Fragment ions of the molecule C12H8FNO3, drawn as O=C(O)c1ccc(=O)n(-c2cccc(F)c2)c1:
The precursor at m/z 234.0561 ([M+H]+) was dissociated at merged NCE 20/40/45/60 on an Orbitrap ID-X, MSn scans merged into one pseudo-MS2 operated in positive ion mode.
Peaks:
51.023:9 78.034:10[C5H4N+] 133.045:13 140.034:56[C6H6NO3+] 160.056:15[C10H7FN+] 188.051:33[C11H7FNO+] 206.061:10[C11H9FNO2+] 234.056:100[C12H9FNO3+]
